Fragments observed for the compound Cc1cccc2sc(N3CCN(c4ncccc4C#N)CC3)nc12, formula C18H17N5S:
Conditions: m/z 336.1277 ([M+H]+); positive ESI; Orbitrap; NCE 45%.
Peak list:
m/z:
146.0712, 150.0372, 164.0529, 172.0870, 191.0638, 217.0798, 336.1280
relative abundance:
100, 5, 5, 14, 76, 2, 14
